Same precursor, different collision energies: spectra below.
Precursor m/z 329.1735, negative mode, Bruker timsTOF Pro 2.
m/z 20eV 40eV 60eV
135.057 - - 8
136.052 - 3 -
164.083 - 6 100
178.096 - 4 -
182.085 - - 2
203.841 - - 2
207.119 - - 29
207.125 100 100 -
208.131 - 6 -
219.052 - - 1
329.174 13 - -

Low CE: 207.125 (C10H15N4O-) most intense. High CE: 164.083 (C8H10N3O-) most intense.
Q: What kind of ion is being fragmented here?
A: [M-H]-
Q: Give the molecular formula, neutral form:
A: C16H22N6O2
Q: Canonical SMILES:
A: CN(C)c1nc(O)cc(C2CCN(C(=O)Cc3ccnn3C)C2)n1
Q: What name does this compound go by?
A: 1-{3-[2-(dimethylamino)-6-hydroxypyrimidin-4-yl]pyrrolidin-1-yl}-2-(1-methyl-1H-pyrazol-5-yl)ethan-1-one
